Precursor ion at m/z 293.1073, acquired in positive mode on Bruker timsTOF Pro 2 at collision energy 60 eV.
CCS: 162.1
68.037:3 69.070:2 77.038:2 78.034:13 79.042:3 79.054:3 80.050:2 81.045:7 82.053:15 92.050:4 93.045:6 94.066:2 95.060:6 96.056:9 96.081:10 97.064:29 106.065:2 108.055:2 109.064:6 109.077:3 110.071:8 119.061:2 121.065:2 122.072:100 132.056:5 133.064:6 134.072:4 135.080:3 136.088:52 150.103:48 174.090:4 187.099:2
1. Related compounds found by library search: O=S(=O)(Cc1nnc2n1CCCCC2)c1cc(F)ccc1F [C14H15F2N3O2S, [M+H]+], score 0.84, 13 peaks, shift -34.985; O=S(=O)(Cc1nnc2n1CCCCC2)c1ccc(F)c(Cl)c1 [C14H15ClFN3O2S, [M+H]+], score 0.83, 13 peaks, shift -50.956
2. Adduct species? [M+H]+
3. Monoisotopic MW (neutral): 292.0994
4. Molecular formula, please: C13H16N4O2S
5. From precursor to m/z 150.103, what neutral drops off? C5H5NO2S
6. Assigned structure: O=S(=O)(Cc1nnc2n1CCCCC2)c1ccccn1
